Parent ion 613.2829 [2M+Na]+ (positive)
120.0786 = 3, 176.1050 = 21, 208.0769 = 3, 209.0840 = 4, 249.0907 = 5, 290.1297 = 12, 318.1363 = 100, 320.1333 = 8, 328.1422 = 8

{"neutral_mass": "295.1467", "formula": "C13H21N5OS", "precursor_ion": "C26H42N10NaO2S2+", "fragments": "318.1363 C13H21N5NaOS+, 176.1050 C9H15NNaO+", "smiles": "C=CCn1nnnc1SC(C)C(=O)N1CCCCCC1", "instrument": "Bruker timsTOF Pro 2", "collision_energy": "20/40/60 eV combined", "ccs": "242.1"}
